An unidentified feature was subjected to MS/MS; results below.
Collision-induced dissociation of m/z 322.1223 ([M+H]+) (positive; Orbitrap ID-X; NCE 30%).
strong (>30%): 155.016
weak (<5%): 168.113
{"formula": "C15H19N3O3S", "smiles": "C1CCC(c2nc(C)no2)CN1Cc1cc(C(=O)O)sc1C"}
